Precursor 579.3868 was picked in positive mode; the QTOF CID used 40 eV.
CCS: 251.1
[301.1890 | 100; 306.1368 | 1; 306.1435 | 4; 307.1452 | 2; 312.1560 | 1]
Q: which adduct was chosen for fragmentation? [2M+Na]+. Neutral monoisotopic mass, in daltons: 278.1994. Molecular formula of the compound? C16H26N2O2. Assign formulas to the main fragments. 301.1890 C16H26N2NaO2+. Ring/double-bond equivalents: 5.
